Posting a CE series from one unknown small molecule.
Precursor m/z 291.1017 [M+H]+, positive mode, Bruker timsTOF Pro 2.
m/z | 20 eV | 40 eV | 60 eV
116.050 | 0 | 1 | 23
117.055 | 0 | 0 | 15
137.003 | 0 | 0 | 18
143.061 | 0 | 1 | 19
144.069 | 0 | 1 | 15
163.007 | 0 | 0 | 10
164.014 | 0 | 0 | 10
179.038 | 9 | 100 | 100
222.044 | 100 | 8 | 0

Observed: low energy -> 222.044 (C10H9ClN3O+) base peak; high energy -> 179.038 (C9H8ClN2+) base peak.
Question: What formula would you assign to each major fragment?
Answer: 222.044 C10H9ClN3O+, 179.038 C9H8ClN2+, 144.069 C9H8N2+, 143.061 C9H7N2+, 116.050 C8H6N+
Question: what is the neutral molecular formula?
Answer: C14H15ClN4O
Question: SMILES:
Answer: c12cccc(Cl)c1n(C)c(CNC(=O)N1CC(=C)C1)n2
